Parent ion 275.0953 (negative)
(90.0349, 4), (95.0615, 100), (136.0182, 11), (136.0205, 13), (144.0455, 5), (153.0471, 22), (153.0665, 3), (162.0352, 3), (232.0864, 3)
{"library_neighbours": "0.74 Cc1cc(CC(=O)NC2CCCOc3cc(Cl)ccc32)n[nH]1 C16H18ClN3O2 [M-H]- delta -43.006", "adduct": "[M-H]-", "candidate_formulas": "C13H13FN4O2 (+1.2 ppm), C8H16F4N4S (-2.2 ppm), C8H19F2N2O4P (-9.0 ppm); 27 CHNOPSFCl formulas within 10 ppm", "formula": "C13H13FN4O2", "fragments": "153.0471 C7H6FN2O-, 136.0205 C7H3FNO-, 95.0615 C5H7N2-", "groups": "amide; benzene ring; pyrazole; aryl fluoride", "smiles": "Cc1c(C(=O)Nc2ccc(F)c(C(N)=O)c2)cnn1C", "instrument": "Bruker timsTOF Pro 2", "collision_energy": "40 eV", "ccs": "166.6"}
